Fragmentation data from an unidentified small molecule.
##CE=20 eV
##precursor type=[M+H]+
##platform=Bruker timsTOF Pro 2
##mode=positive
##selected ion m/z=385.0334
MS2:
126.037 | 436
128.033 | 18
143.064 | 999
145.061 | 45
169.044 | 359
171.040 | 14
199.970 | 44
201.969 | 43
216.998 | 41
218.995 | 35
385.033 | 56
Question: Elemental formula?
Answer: C14H17BrN4O2S
Question: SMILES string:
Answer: CCc1nc(CNC(=O)NCc2cc(Br)cnc2OC)cs1
